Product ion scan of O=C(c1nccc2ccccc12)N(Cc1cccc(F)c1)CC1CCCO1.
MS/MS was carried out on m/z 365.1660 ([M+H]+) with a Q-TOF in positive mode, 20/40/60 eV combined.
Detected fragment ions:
83.029, 93
101.039, 21
109.045, 999 C7H6F+
128.050, 456 C9H6N+
156.045, 25
185.072, 33
192.120, 32 C12H15FN+
235.080, 25
236.087, 92
237.096, 35
255.113, 21 C15H15N2O2+
281.109, 27 C17H14FN2O+
365.167, 847 C22H22FN2O2+
CCS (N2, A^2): 183.7
